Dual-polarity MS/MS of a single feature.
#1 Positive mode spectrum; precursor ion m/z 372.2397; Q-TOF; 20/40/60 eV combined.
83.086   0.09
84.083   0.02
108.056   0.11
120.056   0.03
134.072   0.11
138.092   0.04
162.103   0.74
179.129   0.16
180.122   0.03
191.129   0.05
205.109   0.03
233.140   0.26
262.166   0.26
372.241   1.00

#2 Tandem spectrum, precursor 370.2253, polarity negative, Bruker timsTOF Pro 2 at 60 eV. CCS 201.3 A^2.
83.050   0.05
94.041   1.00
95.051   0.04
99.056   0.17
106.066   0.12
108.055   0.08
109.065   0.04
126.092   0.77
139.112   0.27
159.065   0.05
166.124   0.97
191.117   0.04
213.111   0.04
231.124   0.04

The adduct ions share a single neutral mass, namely 371.2324 from 372.2397 as [M+H]+, 371.2326 from 370.2253 as [M-H]-.
1. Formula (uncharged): C20H29N5O2
2. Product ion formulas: from the [M+H]+ precursor, 262.166 C13H20N5O+, 233.140 C12H17N4O+, 179.129 C9H15N4+, 162.103 C9H12N3+, 108.056 C5H6N3+
3. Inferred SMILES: O=C(NC1CCCN(c2cccnn2)C1)C1CN(C(=O)C2CCCCC2)C1
